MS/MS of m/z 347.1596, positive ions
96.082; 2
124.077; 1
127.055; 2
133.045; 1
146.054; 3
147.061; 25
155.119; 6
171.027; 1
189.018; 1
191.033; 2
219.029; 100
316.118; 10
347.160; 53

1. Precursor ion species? [M+H]+
2. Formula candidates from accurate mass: C19H23FN2OS (+2.3 ppm), C18H25ClF2O2 (+3.5 ppm), C12H27ClN2O7 (+4.8 ppm), C13H28ClFN2O3S (+8.7 ppm); 67 CHNOPSFCl formulas within 10 ppm
3. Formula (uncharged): C19H23FN2OS
4. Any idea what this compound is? ({1-[4-(4-fluorophenyl)-5-methylthiophene-2-carbonyl]piperidin-3-yl}methyl)(methyl)amine
5. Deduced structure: CNCC1CCCN(C(=O)c2cc(-c3ccc(F)cc3)c(C)s2)C1
6. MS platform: Bruker timsTOF Pro 2
7. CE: stepped 20/40/60 eV
8. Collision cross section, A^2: 189.9
